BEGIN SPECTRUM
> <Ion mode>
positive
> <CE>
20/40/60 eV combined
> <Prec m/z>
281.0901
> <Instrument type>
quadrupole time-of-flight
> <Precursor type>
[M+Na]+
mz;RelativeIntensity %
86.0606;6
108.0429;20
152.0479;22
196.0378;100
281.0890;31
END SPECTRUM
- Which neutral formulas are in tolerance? C14H14N2O3 (+1.7 ppm), C11H15FN2O4 (-2.7 ppm), C11H21ClF2S (-4.6 ppm); 25 CHNOPSFCl formulas within 10 ppm
- What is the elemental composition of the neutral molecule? C14H14N2O3
- Label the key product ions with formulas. 196.0378 C10H7NNaO2+; 152.0479 C9H7NNa+; 108.0429 C4H7NNaO+; 86.0606 C4H8NO+
- Substructures: ester, amide, benzene ring, pyridine
- Compound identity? 3-carbamoylpropyl isoquinoline-1-carboxylate
- Structure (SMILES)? NC(=O)CCCOC(=O)c1nccc2ccccc12
